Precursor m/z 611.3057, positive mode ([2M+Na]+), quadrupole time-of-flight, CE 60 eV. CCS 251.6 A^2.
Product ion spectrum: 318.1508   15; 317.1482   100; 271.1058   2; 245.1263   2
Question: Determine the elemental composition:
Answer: C15H22N2O4
Question: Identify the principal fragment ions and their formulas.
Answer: 317.1482 C15H22N2NaO4+
Question: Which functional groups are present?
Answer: amide; carbamate; furan
Question: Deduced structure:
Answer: CCOC(=O)NC(CNC(=O)c1ccc(CC)o1)C1CC1
